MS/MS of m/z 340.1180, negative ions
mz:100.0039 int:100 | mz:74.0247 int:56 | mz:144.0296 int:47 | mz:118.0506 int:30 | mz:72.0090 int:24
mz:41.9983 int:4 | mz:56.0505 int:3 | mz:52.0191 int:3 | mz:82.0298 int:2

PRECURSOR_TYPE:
[M-H]-
Anyone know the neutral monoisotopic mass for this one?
341.1263
Neutral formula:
C19H19NO5
Q: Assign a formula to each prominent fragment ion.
144.0296 C5H6NO4-, 100.0039 C3H2NO3-, 74.0247 C2H4NO2-
State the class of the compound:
Benzenoids > Fluorenes
Give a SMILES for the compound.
CC(O)C(NC(=O)OCC1c2ccccc2-c2ccccc21)C(=O)O
What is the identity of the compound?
Fmoc-D-allo-Thr-OH
Which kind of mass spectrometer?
Orbitrap ID-X, MSn scans merged into one pseudo-MS2
Collision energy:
merged NCE 15/20/40/60
